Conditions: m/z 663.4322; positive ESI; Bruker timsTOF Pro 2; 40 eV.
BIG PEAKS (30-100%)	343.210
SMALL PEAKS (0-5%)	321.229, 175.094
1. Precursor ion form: [2M+Na]+
2. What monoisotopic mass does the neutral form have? 320.2212
3. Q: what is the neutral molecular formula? C17H28N4O2
4. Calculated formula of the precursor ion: C34H56N8NaO4+
